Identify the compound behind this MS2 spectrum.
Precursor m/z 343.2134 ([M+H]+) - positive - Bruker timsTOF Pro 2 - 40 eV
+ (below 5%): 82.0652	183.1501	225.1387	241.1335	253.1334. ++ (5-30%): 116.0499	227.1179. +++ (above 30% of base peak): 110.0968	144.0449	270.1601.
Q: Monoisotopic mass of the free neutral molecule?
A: 342.2056
Q: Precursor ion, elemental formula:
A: C19H27N4O2+
Q: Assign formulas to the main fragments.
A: 270.1601 C16H20N3O+, 227.1179 C14H15N2O+, 144.0449 C9H6NO+, 116.0499 C8H6N+, 110.0968 C7H12N+
Q: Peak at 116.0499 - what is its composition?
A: C8H6N+
Q: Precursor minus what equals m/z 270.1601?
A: C3H7NO
Q: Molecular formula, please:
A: C19H26N4O2
Q: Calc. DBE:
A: 9
Q: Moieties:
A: amide, tertiary amine, nitrile, benzene ring, piperidine
Q: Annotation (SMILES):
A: CN(C)C(=O)CN1CCC(CNC(=O)c2cccc(CC#N)c2)CC1
